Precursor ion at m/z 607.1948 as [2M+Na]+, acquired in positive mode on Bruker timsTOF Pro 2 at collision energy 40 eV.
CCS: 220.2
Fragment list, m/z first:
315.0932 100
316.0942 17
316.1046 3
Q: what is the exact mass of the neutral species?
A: 292.1035
Q: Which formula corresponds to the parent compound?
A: C12H15F3N2O3
